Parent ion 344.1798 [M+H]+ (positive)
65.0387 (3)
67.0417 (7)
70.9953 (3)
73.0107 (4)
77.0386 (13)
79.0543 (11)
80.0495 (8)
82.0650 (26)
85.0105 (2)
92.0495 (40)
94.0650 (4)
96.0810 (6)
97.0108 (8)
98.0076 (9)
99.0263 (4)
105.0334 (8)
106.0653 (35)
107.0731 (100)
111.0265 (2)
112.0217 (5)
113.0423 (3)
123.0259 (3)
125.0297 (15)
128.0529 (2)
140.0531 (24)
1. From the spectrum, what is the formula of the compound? C19H25N3OS
2. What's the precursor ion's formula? C19H26N3OS+
3. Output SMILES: CC(C)c1ncc(CN2CCC(NC(=O)c3ccccc3)CC2)s1
4. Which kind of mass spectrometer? Bruker timsTOF Pro 2
5. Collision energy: 60 eV
6. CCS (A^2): 187.2
